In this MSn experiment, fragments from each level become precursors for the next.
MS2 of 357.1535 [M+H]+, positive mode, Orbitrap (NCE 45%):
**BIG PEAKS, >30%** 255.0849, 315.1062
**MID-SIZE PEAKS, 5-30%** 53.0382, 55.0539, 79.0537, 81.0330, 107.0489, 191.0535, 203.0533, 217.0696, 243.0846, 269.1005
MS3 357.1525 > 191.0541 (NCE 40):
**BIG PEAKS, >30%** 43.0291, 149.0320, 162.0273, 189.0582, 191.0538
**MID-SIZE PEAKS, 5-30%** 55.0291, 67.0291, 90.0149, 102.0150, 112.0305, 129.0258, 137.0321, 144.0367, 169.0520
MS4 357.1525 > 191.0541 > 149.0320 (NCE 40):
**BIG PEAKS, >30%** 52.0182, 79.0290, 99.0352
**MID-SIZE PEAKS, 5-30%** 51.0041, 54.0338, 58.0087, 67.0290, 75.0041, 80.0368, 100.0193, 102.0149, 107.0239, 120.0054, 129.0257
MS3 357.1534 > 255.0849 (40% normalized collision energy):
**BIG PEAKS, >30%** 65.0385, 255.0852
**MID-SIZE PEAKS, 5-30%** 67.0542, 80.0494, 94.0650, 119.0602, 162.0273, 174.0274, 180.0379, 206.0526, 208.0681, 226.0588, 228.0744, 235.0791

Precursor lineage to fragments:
C16H20F3N4O2+ -(C10H14O2)-> C6H6F3N4+ -(CH2N2)-> C5H4F3N2+
C16H20F3N4O2+ -(C5H10O2)-> C11H10F3N4+
{"formula": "C16H19F3N4O2", "class": "Organic nitrogen compounds > Organonitrogen compounds > Amines", "smiles": "FC(F)(F)c1cc(N2CC3C(CC(=O)O)C3C2)nc(N2CCC2C)n1", "name": "Ketohexokinase inhibitor 1"}
